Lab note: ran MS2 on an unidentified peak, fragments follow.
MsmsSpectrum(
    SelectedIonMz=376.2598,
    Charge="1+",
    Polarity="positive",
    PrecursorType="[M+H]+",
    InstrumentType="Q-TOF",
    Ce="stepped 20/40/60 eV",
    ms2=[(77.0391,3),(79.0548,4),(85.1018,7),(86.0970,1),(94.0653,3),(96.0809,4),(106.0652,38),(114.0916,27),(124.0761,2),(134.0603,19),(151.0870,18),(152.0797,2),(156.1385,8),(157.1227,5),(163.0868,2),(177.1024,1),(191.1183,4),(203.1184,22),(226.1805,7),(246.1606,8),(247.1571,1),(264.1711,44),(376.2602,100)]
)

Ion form [M+H]+; neutral M computed as 376.2598 - 1.0073 = 375.2525.
Entry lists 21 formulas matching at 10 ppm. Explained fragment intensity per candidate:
C21H33N3O3 +0.9 ppm, 95%
C15H34N7O2P +3.6 ppm, 52%
C14H30FN9O2 +5.0 ppm, 52%
C17H29N9O +8.0 ppm, 71%
Final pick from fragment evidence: C21H33N3O3, at +0.9 ppm, RDBE 7.
My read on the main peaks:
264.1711 C14H22N3O2+, loss of C7H12O
246.1606 C14H20N3O+, loss of C7H14O2
203.1184 C12H15N2O+, loss of C9H19NO2
156.1385 C9H18NO+, loss of C12H16N2O2
151.0870 C8H11N2O+, loss of C13H23NO2
134.0603 C8H8NO+, loss of C13H26N2O2
114.0916 C6H12NO+, loss of C15H22N2O2
106.0652 C7H8N+, loss of C14H26N2O3
85.1018 C6H13+, loss of C15H21N3O3
The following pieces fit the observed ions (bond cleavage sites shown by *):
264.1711 *N1CCOC(C)(CNC(=O)c2ccc(C)c(C)n2)C1
203.1184 *CC(*)(C)CNC(=O)c1ccc(C)c(C)n1
151.0870 *NC(=O)c1ccc(C)c(C)n1
134.0603 *C(=O)c1ccc(C)c(C)n1
So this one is N-{[4-(2-ethylpentanoyl)-2-methylmorpholin-2-yl]methyl}-5,6-dimethylpyridine-2-carboxamide, C21H33N3O3, with SMILES Cc1nc(C(=O)NCC2(C)CN(C(=O)C(CC)CCC)CCO2)ccc1C.
